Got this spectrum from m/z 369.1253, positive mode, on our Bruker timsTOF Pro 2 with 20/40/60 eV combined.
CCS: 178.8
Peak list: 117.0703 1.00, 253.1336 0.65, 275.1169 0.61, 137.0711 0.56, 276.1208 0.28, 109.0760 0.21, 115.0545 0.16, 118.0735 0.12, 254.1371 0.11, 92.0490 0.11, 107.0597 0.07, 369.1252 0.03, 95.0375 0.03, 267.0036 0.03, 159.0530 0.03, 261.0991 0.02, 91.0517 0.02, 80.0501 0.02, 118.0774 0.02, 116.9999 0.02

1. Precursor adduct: [M+Na]+
2. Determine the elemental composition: C18H22N2O3S
3. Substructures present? methoxy, aniline nitrogen, sulfonamide, benzene ring
4. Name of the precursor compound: N-{4-[(2,3-dihydro-1H-inden-1-yl)amino]-2-methoxyphenyl}ethane-1-sulfonamide
5. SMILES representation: CCS(=O)(=O)Nc1ccc(NC2CCc3ccccc32)cc1OC
